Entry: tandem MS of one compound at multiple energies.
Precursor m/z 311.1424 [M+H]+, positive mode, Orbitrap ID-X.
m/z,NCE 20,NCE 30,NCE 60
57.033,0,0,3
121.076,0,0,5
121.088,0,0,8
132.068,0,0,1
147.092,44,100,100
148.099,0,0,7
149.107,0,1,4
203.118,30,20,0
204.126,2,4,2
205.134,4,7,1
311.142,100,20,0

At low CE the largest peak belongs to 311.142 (C15H23N2O3S+); by high CE, 147.092 (C9H11N2+) is largest.
Q: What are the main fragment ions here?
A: 203.118 C12H15N2O+, 147.092 C9H11N2+
Q: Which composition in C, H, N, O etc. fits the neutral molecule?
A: C15H22N2O3S
Q: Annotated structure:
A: CCC(=O)N1CCCc2cc(NS(=O)(=O)C(C)C)ccc21
